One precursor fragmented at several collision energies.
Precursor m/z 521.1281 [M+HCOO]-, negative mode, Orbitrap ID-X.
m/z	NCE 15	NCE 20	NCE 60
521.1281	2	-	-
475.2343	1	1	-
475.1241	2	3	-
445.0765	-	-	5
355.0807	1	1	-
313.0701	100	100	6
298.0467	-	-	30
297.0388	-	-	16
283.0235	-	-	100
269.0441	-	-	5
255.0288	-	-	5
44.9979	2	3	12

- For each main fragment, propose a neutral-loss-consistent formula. 313.0701 C17H13O6-, 298.0467 C16H10O6-, 297.0388 C16H9O6-, 44.9979 CHO2-
- What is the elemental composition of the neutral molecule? C23H24O11
- Natural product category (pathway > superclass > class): Shikimates and Phenylpropanoids / Flavonoids / Flavones
- Proposed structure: c12c(O)c(OC)c(OC)cc1oc(-c1ccc(OC3OC(CO)C(O)C(O)C3O)cc1)cc2=O
- Identified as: Cirsimarin
